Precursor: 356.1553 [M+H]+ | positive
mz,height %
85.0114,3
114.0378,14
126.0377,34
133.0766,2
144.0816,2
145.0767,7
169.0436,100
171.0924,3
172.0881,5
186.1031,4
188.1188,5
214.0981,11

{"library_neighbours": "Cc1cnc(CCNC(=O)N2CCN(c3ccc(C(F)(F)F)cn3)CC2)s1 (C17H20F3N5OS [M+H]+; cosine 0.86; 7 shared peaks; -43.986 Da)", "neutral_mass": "355.1467", "candidate_formulas": "C12H20F3N5O4 (+3.6 ppm), C18H21N5OS (+3.8 ppm), C14H26FNO6S (+4.3 ppm); 58 CHNOPSFCl formulas within 10 ppm", "formula": "C18H21N5OS", "fragments": "169.0436 C7H9N2OS+; 126.0377 C6H8NS+; 114.0378 C5H8NS+", "smiles": "Cc1nc(C)c(CNC(=O)N2CCN(c3ccccc3C#N)CC2)s1", "name": "4-(2-cyanophenyl)-N-[(2,4-dimethyl-1,3-thiazol-5-yl)methyl]piperazine-1-carboxamide", "instrument": "Bruker timsTOF Pro 2", "collision_energy": "40 eV"}
